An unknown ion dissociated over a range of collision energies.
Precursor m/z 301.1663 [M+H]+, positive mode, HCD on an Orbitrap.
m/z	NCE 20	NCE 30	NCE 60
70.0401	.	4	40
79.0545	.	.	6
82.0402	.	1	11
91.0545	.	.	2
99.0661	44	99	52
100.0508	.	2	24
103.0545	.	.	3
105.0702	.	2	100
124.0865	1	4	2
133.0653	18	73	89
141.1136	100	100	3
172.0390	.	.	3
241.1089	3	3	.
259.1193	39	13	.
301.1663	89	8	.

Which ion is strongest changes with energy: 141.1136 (C6H13N4+) at the low end, 105.0702 (C8H9+) at the high end.
Candidate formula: C16H20N4O2
What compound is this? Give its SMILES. CC(C)n1cnnc1CNC(=O)C1CCOc2ccccc21
Structure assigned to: N-{[4-(propan-2-yl)-4H-1,2,4-triazol-3-yl]methyl}-3,4-dihydro-2H-1-benzopyran-4-carboxamide
